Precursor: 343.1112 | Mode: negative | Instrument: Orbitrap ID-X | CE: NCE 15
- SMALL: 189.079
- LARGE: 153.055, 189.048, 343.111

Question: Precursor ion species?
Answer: [M-H]-
Question: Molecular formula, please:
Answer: C18H20N2O3S
Question: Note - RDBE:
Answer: 10
Question: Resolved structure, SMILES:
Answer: Cc1ccc(-c2csc(NC(=O)C3CCCCC3C(=O)O)n2)cc1
Question: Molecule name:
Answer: 2-{[4-(4-methylphenyl)-1,3-thiazol-2-yl]carbamoyl}cyclohexanecarboxylic acid
